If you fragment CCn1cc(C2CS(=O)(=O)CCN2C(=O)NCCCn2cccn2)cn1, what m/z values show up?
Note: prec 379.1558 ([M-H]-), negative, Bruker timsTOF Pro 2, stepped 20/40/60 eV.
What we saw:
228.0816 100
136.0881 10
63.9630 8
287.1636 7
95.0611 7
109.0770 6
108.0567 4
67.0304 3
Ion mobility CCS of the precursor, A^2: 183.5
